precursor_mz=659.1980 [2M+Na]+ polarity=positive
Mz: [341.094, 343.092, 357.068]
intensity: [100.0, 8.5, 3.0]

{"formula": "C16H18N2O3S", "instrument": "Bruker timsTOF Pro 2", "collision_energy": "20 eV", "ccs": "250.3"}
